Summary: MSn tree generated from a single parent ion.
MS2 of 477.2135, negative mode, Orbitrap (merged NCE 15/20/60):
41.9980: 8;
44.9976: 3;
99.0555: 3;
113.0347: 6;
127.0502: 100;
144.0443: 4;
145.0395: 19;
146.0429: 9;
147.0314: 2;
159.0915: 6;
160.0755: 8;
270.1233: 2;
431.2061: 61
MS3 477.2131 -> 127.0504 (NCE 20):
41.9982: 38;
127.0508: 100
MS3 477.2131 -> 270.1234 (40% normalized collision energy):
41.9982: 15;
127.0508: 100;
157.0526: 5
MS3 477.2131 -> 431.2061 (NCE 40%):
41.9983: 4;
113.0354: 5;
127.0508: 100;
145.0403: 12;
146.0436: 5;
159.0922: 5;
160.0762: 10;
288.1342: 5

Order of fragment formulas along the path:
C26H29N4O5- -(C21H22N2O3)-> C5H7N2O2-
C26H29N4O5- -(C11H13NO3)-> C15H16N3O2-
C26H29N4O5- -(CH2O2)-> C25H27N4O3-
What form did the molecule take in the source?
[M+HCOO]-
State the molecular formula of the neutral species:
C25H28N4O3
Connectivity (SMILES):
CCC(NC(=O)c1cc2cc(OC)ccc2n1C)C(=O)NCCc1c[nH]c2ccccc12
